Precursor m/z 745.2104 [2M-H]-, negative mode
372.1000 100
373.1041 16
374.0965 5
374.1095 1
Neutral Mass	373.1081
Formula	C20H20ClNO4
Rdbe	11
Instrument	Bruker timsTOF Pro 2
Collision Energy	20 eV
Ccs	266.0
